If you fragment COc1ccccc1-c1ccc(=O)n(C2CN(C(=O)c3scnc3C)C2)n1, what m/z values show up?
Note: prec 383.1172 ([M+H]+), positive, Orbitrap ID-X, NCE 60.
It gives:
# mz | int | annotation
57.0332 | 9 | 
70.9947 | 8 | 
98.0054 | 14 | C4H4NS+
115.0539 | 9 | 
123.0674 | 10 | 
125.0163 | 11 | C5H5N2S+
126.0004 | 99 | C5H4NOS+
145.0644 | 13 | 
149.0229 | 100 | 
169.0758 | 12 | C11H9N2+
188.0576 | 17 | C10H8N2O2+
203.0811 | 21 | C11H11N2O2+
213.0656 | 25 | C12H9N2O2+
229.0971 | 8 | C13H13N2O2+
243.0762 | 17 | 
244.0838 | 10 | 
259.1076 | 21 | 
269.0796 | 8 | C14H11N3O3+
284.1030 | 37 | C15H14N3O3+
